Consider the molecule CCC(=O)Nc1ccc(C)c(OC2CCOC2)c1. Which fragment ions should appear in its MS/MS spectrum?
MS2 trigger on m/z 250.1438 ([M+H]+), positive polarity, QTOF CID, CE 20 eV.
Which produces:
71.050 (9, C4H7O+), 124.076 (25, C7H10NO+), 176.107 (3, C11H14NO+), 180.102 (100, C10H14NO2+), 204.103 (3, C12H14NO2+), 250.145 (8, C14H20NO3+)
Collision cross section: 154.2
